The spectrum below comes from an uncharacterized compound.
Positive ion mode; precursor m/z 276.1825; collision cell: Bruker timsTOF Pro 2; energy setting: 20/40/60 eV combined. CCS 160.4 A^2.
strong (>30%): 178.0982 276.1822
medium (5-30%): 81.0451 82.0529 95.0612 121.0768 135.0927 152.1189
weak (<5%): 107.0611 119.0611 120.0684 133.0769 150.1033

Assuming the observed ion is [M+H]+, M is 276.1825 - 1.0073 = 275.1752 Da.
Even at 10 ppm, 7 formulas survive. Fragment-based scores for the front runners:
C11H22FN5O2 -1.9 ppm, 22%
C14H21N5O +2.2 ppm, 100%
C12H26N3O2P -3.8 ppm, 20%
C13H26ClN3O -4.4 ppm, 4%
The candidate C14H21N5O wins on explained fragment intensity; error +2.2 ppm, RDBE 7.
Fragments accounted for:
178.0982 C9H12N3O+, loss of C5H10N2
152.1189 C8H14N3+, loss of C6H8N2O
135.0927 C8H11N2+, loss of C6H11N3O
121.0768 C7H9N2+, loss of C7H13N3O
81.0451 C4H5N2+, loss of C10H17N3O
Substructures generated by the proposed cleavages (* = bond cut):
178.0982 *C(=O)NCC1CCc2nccn2C1
152.1189 *NCC1CCc2nccn2C1
135.0927 *CC1CCc2nccn2C1
121.0768 *C1CCc2nccn2C1
All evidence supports C14H21N5O with the connectivity CC(C)(C#N)CNC(=O)NCC1CCc2nccn2C1.
WARNING: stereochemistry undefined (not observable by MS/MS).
